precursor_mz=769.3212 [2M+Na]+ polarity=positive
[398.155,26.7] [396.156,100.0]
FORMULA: C19H24ClN5O
RDBE: 10
INSTRUMENT: Bruker timsTOF Pro 2
COLLISION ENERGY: stepped 20/40/60 eV
CCS: 269.7
